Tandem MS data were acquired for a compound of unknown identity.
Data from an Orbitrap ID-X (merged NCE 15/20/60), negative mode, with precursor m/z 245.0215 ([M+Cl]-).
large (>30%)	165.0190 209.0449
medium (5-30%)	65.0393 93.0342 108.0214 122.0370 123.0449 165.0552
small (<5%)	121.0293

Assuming [M+Cl]-, what neutral mass results? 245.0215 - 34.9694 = 210.0521 Da.
We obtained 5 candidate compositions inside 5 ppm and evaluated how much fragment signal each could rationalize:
C8H12F2O2S -2.4 ppm, 68%
C10H10O5 -3.4 ppm, 100%
C6H6F4N4 -3.6 ppm, 48%
Highest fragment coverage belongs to C10H10O5, which deviates by -3.4 ppm and has RDBE 6.
My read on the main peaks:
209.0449 C10H9O5-, loss of hydrogen chloride (ClH)
165.0190 C8H5O4-, loss of C2H5ClO
123.0449 C7H7O2-, loss of C3H3ClO3
122.0370 C7H6O2-, loss of C3H4ClO3
93.0342 C6H5O-, loss of C4H5ClO4
Matched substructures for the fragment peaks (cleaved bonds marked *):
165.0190 *C(=O)c1c(O)ccc(O)c1C(*)O
The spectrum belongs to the C10H10O5 compound CC1OC(=O)c2c(O)ccc(O)c2C1O.
Biosynthetic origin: Shikimates and Phenylpropanoids / Coumarins / Isocoumarins
